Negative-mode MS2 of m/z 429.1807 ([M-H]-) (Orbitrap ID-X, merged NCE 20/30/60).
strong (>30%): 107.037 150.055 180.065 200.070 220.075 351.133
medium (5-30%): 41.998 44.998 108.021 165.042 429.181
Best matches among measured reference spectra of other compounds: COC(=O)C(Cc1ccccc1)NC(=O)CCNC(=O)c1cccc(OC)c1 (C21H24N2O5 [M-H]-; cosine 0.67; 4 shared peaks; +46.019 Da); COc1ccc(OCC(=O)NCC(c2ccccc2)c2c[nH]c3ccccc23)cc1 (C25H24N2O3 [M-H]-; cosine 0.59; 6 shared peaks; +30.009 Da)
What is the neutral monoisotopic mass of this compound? 430.1893
Which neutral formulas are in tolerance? C18H30N4O6S (-1.5 ppm), C17H34O10S (+1.6 ppm), C26H26N2O4 (-3.0 ppm), C22H36ClO2PS (+4.1 ppm), C21H29ClF6 (+4.1 ppm); 75 CHNOPSFCl formulas within 5 ppm
What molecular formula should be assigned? C26H26N2O4
Identify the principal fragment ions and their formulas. 220.075 C15H10NO-, 200.070 C12H10NO2-, 180.065 C9H10NO3-, 165.042 C8H7NO3-, 150.055 C8H8NO2-
Does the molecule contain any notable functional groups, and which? amide; methoxy; benzene ring; indole
In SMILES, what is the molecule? COc1ccc(OCC(=O)NCC(c2ccc(OC)cc2)c2c[nH]c3ccccc23)cc1
